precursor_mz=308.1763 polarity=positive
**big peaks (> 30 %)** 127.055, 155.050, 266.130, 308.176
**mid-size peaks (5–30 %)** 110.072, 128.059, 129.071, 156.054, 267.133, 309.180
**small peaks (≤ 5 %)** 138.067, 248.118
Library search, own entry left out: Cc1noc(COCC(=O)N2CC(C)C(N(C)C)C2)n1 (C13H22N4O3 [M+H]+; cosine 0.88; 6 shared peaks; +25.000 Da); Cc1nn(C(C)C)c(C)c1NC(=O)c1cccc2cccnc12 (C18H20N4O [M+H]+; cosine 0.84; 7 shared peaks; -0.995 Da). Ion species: [M+H]+. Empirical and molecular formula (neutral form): C19H21N3O. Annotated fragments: 266.130 C16H16N3O+, 155.050 C11H7O+, 129.071 C10H9+, 127.055 C10H7+, 110.072 C5H8N3+. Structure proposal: Cc1nn(C(C)C)c(C)c1NC(=O)c1cccc2ccccc12. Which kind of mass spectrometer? Bruker timsTOF Pro 2. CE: 20/40/60 eV combined. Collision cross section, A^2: 182.2.
